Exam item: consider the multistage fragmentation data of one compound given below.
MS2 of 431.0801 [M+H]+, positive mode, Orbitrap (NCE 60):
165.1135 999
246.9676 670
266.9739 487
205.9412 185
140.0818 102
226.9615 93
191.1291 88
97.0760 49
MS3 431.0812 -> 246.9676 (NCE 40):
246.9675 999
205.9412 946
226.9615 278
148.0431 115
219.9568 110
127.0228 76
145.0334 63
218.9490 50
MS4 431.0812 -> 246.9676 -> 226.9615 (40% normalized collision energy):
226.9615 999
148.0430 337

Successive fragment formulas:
C16H19BrF3N6+ -(C8H13FN4)-> C8H6BrF2N2+ -(FH)-> C8H5BrFN2+
Formula	C16H18BrF3N6
Smiles	CN(C)c1ccnc(N2CCN(c3ncc(Br)cc3C(F)(F)F)CC2)n1
